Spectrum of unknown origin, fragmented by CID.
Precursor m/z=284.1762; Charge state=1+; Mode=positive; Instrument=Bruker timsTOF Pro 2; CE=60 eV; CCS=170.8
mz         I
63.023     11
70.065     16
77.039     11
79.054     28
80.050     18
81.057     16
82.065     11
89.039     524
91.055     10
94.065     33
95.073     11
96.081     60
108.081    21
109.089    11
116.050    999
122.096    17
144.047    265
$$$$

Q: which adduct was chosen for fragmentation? [M+H]+. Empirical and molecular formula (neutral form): C17H21N3O. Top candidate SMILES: CN1CCC2CCN(C(=O)c3cccc(CC#N)c3)C2C1.
